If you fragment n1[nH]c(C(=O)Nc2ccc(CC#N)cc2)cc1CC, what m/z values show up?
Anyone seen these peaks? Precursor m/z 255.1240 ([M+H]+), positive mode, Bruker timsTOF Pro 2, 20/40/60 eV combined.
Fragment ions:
91.0539 2% "C7H7+"
108.0314 3% "C5H4N2O+"
123.0560 100% "C6H7N2O+"
128.0502 11%
146.0606 10%
